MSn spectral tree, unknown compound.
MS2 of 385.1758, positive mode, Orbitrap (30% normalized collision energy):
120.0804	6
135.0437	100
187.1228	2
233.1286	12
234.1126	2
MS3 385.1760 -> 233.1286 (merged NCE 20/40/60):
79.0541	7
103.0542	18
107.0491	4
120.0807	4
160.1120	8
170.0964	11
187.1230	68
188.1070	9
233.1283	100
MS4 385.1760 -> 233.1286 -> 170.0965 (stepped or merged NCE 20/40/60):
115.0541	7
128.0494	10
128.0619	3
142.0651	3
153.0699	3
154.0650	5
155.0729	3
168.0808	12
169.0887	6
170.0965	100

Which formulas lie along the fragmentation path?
C21H25N2O5+ -(C8H8O3)-> C13H17N2O2+ -(CH5NO2)-> C12H12N+
Which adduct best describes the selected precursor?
[M+H]+
MolecularFormula:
C21H24N2O5
Proposed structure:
COc1ccc(C(=O)NCCCC(=O)NC(Cc2ccccc2)C(=O)O)cc1
